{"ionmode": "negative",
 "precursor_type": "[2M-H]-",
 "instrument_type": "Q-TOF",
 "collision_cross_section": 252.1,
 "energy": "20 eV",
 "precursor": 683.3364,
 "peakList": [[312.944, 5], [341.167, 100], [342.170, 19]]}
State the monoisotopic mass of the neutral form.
342.1726
What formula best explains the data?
C15H26N4O3S
rdbe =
5
